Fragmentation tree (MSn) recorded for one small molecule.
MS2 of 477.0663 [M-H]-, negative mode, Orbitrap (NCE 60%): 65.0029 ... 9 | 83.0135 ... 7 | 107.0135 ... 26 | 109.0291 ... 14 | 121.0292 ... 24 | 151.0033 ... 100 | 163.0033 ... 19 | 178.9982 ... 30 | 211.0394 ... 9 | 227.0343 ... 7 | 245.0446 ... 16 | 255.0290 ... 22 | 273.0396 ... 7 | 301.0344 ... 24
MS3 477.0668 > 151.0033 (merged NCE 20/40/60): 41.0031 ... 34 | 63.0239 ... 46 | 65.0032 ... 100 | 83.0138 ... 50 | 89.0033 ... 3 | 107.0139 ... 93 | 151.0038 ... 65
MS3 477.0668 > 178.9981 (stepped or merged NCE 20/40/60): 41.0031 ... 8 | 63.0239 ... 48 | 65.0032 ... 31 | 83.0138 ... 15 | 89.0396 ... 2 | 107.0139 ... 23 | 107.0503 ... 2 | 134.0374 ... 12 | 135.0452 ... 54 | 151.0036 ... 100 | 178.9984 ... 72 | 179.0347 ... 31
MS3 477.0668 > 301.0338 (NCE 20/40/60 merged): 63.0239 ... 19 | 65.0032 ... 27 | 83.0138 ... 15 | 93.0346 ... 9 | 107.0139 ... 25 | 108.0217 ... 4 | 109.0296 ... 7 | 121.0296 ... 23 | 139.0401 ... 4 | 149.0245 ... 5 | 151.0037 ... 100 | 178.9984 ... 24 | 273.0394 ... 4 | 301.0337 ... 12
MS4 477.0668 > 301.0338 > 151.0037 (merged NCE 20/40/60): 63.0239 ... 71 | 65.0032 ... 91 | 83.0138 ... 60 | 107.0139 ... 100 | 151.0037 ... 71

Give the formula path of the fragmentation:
C21H17O13- -(C6H8O6)-> C15H9O7-
What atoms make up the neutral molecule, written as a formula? C21H18O13. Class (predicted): Phenylpropanoids and polyketides > Flavonoids > Flavonoid glycosides. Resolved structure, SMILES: O=C(O)C1OC(Oc2c(-c3ccc(O)c(O)c3)oc3cc(O)cc(O)c3c2=O)C(O)C(O)C1O. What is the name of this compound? quercetin 3-O-glucuronide. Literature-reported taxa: Vitis vinifera, Betula pendula, Reynoutria japonica and 69 more.
